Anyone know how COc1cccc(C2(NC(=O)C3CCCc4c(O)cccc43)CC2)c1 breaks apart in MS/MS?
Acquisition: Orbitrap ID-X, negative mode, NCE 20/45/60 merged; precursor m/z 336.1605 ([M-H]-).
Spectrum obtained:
119.0498:90 = C8H7O-
145.0651:7 = C10H9O-
147.0812:81 = C10H11O-
174.0559:7 = C10H8NO2-
336.1607:100 = C21H22NO3-
